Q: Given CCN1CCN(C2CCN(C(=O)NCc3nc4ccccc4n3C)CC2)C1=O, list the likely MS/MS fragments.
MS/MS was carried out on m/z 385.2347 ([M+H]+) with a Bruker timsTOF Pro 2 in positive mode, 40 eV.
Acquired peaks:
- HIGH (30-100%): 145.0767	188.0826	198.1608
- MID (5-30%): 84.0810	115.0872
- LOW (0-5%): 181.1341
Ion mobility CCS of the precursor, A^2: 188.0
